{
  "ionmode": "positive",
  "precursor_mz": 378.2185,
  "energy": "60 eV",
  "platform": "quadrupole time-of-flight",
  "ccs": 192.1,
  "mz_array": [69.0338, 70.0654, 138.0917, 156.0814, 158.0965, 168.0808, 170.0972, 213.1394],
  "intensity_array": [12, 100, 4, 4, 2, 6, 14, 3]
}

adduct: [M+H]+
neutral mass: 377.2103
precursor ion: C23H28N3O2+
fragments: 213.1394 C14H17N2+; 170.0972 C12H12N+; 168.0808 C12H10N+; 156.0814 C11H10N+; 138.0917 C8H12NO+; 70.0654 C4H8N+; 69.0338 C4H5O+
diagnostic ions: 70.0654 = pyrrolinium (proline/pyrrolidine immonium)
formula: C23H27N3O2
rdbe: 12
groups: amide, benzene ring, pyridine, piperidine, pyrrolidine
smiles: O=C(C1CCCN1C(=O)C1CC1)N1CCC(c2cccc3cnccc23)CC1
